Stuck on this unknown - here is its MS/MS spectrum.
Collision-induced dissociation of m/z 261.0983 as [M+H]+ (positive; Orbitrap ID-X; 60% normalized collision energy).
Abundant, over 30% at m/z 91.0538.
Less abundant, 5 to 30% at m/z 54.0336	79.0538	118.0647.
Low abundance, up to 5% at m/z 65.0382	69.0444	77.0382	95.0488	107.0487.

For [M+H]+ the neutral molecule weighs 261.0983 - 1.0073 = 260.0910.
Formula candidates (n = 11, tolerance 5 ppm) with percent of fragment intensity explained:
C12H12N4O3 +0.3 ppm, 100%
C10H14F2N4S +1.2 ppm, 94%
C12H20O2S2 +2.1 ppm, 88%
C7H13ClN8O +3.6 ppm, 94%
C9H13FN4O4 -4.1 ppm, 100%
Candidate C12H12N4O3 preferred (+0.3 ppm, RDBE 9); candidates such as C9H13FN4O4 achieve the same coverage only with more heteroatom kinds.
What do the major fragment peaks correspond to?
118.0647 C8H8N+, loss of C4H5N3O3
91.0538 C7H7+, loss of C5H6N4O3; benzyl/tropylium
79.0538 C6H7+, loss of C6H6N4O3
54.0336 C3H4N+, loss of C9H9N3O3
Which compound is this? Benznidazole, C12H12N4O3, SMILES O=C(Cn1ccnc1[N+](=O)[O-])NCc1ccccc1.
